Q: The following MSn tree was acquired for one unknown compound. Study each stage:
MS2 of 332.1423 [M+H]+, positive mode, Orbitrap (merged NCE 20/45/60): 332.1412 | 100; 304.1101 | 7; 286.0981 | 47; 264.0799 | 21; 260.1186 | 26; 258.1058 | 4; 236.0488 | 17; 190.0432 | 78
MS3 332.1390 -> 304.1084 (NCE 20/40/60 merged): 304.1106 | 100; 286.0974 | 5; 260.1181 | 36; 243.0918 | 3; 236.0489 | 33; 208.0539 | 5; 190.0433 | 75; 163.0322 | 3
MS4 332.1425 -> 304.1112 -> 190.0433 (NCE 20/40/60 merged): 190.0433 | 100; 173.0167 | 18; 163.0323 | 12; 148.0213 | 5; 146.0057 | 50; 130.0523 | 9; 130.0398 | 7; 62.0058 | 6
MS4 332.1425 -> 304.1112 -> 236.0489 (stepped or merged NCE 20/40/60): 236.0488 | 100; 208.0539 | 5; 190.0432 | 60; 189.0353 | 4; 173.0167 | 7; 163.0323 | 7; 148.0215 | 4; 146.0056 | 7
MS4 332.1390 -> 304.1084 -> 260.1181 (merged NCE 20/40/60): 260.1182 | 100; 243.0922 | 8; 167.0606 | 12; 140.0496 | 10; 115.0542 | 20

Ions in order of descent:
C17H22N3O2S+ -(C2H4)-> C15H18N3O2S+ -(C6H10O2)-> C9H8N3S+
C17H22N3O2S+ -(C2H4)-> C15H18N3O2S+ -(C5H8)-> C10H10N3O2S+
Molecular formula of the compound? C17H21N3O2S. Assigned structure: c1(NC2CCCC2)ncnc2sc3c(c12)C(C(=O)OCC)CC3.
